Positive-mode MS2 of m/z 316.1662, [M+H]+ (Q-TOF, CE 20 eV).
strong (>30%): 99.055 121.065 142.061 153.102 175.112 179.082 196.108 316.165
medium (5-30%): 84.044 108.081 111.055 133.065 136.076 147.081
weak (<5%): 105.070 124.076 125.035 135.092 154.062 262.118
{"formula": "C17H21N3O3", "rdbe": "9", "smiles": "Cc1ccc(CNC(=O)NCc2ccon2)c(OCC2CC2)c1"}
